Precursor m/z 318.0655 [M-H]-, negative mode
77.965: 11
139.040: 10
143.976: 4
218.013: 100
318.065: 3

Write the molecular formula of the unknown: C12H17NO7S. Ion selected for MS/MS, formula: C12H16NO7S-. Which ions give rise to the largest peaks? 218.013 C7H8NO5S-, 139.040 C7H7O3-, 77.965 NO2S-. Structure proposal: COC(=O)c1cc(S(=O)(=O)NC(C)(C)CC(=O)O)oc1C. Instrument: Bruker timsTOF Pro 2. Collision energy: stepped 20/40/60 eV. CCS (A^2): 238.2.
